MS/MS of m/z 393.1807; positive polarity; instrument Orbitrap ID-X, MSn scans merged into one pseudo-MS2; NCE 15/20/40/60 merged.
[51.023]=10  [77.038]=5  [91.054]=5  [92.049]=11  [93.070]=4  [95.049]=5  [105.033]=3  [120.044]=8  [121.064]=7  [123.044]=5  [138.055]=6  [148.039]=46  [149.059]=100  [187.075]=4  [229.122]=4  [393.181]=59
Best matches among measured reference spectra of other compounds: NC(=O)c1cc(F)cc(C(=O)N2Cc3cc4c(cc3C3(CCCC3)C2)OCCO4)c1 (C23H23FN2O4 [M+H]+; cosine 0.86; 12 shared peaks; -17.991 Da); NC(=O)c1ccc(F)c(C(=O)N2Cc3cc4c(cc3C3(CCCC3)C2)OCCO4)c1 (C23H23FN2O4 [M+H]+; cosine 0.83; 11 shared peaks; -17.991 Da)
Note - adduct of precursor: [M+H]+
Possible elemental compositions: C23H24N2O4 (-0.5 ppm), C24H25FN2S (+3.0 ppm), C15H29Cl2F3N4 (+3.3 ppm), C13H26Cl2N10 (+3.9 ppm); 51 CHNOPSFCl formulas within 5 ppm
Which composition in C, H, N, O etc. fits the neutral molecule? C23H24N2O4
Determine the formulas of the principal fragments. 149.059 C9H9O2+; 148.039 C8H6NO2+; 92.049 C6H6N+
Ring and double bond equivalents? 13
Substructures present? amide, benzene ring
Resolved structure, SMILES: NC(=O)c1cccc(C(=O)N2Cc3cc4c(cc3C3(CCCC3)C2)OCCO4)c1
